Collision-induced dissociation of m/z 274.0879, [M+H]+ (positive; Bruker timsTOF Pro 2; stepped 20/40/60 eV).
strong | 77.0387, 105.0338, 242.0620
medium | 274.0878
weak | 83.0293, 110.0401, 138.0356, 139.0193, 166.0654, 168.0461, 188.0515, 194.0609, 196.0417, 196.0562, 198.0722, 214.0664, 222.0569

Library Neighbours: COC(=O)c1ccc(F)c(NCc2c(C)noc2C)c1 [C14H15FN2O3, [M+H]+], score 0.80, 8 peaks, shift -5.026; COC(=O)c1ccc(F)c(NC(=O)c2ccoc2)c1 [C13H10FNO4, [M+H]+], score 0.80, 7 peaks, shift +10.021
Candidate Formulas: C15H12FNO3 (+1.8 ppm), C12H17Cl2N3 (+2.5 ppm), C10H12F5NO2 (+6.6 ppm); 34 CHNOPSFCl formulas within 10 ppm
Formula: C15H12FNO3
Diagnostic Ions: 105.0338 = benzoyl; 77.0387 = phenyl
Rdbe: 10
Smiles: COC(=O)c1ccc(F)c(NC(=O)c2ccccc2)c1
